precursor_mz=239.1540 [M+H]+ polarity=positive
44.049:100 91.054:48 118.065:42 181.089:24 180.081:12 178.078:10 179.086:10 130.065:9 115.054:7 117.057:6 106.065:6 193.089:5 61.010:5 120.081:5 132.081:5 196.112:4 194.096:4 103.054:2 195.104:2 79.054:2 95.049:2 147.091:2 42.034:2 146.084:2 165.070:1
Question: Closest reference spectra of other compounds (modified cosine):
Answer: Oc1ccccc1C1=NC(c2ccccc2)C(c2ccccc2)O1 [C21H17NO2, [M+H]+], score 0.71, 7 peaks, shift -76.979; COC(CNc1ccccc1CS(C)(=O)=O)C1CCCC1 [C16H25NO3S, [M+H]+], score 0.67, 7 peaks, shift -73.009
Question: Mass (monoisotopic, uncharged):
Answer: 238.1470
Question: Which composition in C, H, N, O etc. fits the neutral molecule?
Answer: C16H18N2
Question: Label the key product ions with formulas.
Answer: 118.065 C8H8N+, 91.054 C7H7+, 44.049 C2H6N+
Question: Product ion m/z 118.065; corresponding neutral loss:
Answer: C8H11N
Question: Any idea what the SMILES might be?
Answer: CN1Cc2c(N)cccc2C(c2ccccc2)C1
Question: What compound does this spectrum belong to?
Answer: Nomifensine
Question: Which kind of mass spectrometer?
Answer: Orbitrap ID-X
Question: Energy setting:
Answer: NCE 60
